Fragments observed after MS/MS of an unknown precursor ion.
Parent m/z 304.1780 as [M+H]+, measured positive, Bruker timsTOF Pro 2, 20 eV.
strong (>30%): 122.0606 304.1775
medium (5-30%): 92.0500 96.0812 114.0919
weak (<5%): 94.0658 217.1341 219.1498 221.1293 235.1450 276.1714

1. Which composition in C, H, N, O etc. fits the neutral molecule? C15H21N5O2
2. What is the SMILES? C1CN(Cc2cccnc2OC)CC(O)(Cn2ccnn2)C1
